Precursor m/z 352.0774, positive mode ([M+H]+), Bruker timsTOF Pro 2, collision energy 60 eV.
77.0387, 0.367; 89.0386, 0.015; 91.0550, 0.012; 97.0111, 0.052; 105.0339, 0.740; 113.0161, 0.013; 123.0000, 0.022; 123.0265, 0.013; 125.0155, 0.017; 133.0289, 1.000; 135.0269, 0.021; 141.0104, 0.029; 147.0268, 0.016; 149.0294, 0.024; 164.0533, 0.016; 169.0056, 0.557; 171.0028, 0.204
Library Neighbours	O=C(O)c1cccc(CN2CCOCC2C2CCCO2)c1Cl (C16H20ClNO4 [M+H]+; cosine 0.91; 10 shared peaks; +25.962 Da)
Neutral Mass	351.0696
Formula	C17H18ClNO3S
Fragments	169.0056 C8H6ClO2+; 133.0289 C8H5O2+; 105.0339 C7H5O+
Name	2-chloro-3-{[(3S,4R)-3-(hydroxymethyl)-4-(thiophen-3-yl)pyrrolidin-1-yl]methyl}benzoic acid
Smiles	O=C(O)c1cccc(CN2CC(CO)C(c3ccsc3)C2)c1Cl
